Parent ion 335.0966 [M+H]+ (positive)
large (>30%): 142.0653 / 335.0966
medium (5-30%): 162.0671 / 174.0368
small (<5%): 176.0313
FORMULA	C18H14N4OS
FRAGMENTS	174.0368 C10H8NS+, 162.0671 C8H8N3O+, 142.0653 C10H8N+
SMILES	Oc1ccccc1-c1nnc(SCc2ccc3ncccc3c2)[nH]1
INSTRUMENT	Bruker timsTOF Pro 2
COLLISION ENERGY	20 eV
CCS	169.0
